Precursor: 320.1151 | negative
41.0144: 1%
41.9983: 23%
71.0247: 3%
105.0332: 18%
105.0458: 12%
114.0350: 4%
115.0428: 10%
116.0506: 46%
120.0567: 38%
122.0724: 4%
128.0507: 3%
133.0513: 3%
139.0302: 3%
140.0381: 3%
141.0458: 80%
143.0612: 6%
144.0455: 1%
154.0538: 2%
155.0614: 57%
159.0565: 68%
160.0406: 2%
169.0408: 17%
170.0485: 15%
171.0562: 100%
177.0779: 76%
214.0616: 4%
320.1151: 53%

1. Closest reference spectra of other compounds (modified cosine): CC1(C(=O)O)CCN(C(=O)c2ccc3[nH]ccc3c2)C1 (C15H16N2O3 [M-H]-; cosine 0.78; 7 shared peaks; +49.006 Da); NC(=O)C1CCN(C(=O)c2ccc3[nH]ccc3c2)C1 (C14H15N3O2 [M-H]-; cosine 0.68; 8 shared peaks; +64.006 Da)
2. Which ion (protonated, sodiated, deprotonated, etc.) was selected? [M-H]-
3. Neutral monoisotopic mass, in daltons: 321.1226
4. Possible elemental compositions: C17H15N5O2 (-0.6 ppm), C9H17ClFN9O (-1.5 ppm), C14H24FNO2S2 (-2.7 ppm), C11H21Cl2N7 (-3.7 ppm), C14H16FN5O3 (-4.2 ppm); 23 CHNOPSFCl formulas within 5 ppm
5. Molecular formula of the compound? C17H15N5O2
6. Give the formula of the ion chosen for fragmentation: C17H14N5O2-
7. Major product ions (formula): 177.0779 C8H9N4O-; 171.0562 C10H7N2O-; 141.0458 C9H5N2-
8. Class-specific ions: 41.9983 = cyanate
9. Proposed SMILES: Cn1cccc1-c1noc(CNC(=O)c2ccc3[nH]ccc3c2)n1
10. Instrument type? Orbitrap ID-X, MSn scans merged into one pseudo-MS2
11. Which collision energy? NCE 20/30/40/45/60 merged
